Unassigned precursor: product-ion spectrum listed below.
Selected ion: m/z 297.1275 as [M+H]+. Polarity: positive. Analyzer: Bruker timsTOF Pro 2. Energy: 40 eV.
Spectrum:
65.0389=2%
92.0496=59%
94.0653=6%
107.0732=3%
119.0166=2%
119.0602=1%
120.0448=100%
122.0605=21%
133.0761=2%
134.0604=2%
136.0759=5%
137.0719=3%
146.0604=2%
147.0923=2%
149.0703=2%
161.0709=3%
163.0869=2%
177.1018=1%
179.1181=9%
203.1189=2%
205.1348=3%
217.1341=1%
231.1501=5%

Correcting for [M+H]+, the parent compound comes out at 297.1275 - 1.0073 = 296.1202 Da.
Elemental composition C14H20N2O3S (+2.6 ppm, RDBE 6), picked from 32 formulas within 10 ppm.
Annotated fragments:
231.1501 C14H19N2O+, loss of H2O2S
205.1348 C12H17N2O+, loss of C2H4O2S
179.1181 C10H15N2O+, loss of C4H6O2S
137.0719 C7H9N2O+, loss of C7H12O2S
122.0605 C7H8NO+, loss of C7H13NO2S
120.0448 C7H6NO+, loss of C7H15NO2S
107.0732 C7H9N+, loss of C7H12NO3S
94.0653 C6H8N+, loss of C8H13NO3S
92.0496 C6H6N+, loss of C8H15NO3S
Here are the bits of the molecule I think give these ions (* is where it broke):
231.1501 *CCC(C*)N(CCC)C(=O)c1ccc(C)nc1
179.1181 *N(CCC)C(=O)c1ccc(C)nc1
137.0719 *N(*)C(=O)c1ccc(C)nc1
122.0605 *C(=O)c1ccc(C)nc1
Assigned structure CCCN(C(=O)c1ccc(C)nc1)C1CCS(=O)(=O)C1; molecular formula C14H20N2O3S.
Spatial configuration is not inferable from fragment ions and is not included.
